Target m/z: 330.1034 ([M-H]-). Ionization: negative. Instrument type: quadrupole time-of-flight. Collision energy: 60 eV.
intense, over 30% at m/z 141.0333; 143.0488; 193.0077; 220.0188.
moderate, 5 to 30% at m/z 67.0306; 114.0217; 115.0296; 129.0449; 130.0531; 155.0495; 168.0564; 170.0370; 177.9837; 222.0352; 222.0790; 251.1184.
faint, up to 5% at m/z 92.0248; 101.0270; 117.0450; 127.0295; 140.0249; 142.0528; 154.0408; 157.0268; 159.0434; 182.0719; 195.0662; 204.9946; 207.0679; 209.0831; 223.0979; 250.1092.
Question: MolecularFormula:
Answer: C15H17N5O2S
Question: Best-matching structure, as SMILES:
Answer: CCn1nccc1CNc1ncnc2ccc(S(C)(=O)=O)cc12
